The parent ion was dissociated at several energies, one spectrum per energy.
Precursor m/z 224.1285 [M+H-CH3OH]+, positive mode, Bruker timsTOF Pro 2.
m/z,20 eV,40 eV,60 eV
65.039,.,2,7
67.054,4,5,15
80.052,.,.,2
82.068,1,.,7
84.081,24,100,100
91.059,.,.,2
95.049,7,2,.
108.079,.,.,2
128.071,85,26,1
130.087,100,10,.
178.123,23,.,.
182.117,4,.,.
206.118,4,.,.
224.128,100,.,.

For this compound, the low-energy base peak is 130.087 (C6H12NO2+) and the high-energy base peak is 84.081 (C5H10N+).
1. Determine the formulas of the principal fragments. 178.123 C11H16NO+, 130.087 C6H12NO2+, 128.071 C6H10NO2+, 84.081 C5H10N+, 67.054 C5H7+
2. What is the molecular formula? C13H21NO4
3. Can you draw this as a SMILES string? COC1(CC(=O)N2CCCCC2C(=O)O)CCC1
